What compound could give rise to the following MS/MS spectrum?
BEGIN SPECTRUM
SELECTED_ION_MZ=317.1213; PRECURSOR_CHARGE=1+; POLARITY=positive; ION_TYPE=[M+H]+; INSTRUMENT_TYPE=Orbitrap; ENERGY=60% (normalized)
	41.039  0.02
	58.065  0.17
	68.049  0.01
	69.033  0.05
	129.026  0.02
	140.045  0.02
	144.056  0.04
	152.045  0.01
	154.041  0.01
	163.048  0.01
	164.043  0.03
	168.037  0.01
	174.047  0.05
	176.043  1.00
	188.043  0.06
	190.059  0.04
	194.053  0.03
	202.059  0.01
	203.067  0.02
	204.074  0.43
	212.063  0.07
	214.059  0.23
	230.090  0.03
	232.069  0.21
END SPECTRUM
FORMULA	C13H15F3N4O2
SMILES	O=C(NC1CC1)C1CN(c2nccc(C(F)(F)F)n2)CCO1
